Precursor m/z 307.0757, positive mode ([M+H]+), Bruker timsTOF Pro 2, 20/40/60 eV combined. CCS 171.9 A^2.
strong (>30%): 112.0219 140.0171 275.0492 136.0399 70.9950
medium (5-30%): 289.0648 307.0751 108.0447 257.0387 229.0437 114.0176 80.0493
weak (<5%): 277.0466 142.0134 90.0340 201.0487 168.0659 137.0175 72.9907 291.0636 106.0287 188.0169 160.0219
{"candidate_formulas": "C9H17F3N2O2S2 (+0.2 ppm), C14H14N2O4S (+3.3 ppm), C14H15ClN4S (-7.1 ppm), C11H18N2O4S2 (-7.8 ppm), C9H18ClF2N2O3P (-9.0 ppm); 72 CHNOPSFCl formulas within 10 ppm", "formula": "C14H14N2O4S", "precursor_ion": "C14H15N2O4S+", "neutral_losses": "H2O (water) to 289.0648; CH4O (methanol) to 275.0492", "rdbe": "9", "smiles": "COC(=O)c1cccc(NC(=O)Cc2csc(C)n2)c1O"}
